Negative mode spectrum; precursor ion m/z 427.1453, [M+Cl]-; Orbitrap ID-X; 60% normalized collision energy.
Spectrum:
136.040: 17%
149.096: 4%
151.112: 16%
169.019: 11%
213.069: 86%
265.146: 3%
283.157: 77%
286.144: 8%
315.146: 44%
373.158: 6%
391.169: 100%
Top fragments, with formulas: 391.169 C20H27N2O4S-; 373.158 C20H25N2O3S-; 151.112 C10H15O-. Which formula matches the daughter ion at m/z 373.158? C20H25N2O3S-. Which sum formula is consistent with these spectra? C20H28N2O4S. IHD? 8. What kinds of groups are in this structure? amide; ketone; sulfonamide; benzene ring. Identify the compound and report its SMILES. Cc1ccc(S(=O)(=O)N(C)C)cc1NC(=O)C12CCC(C)(C(=O)C1)C2(C)C.
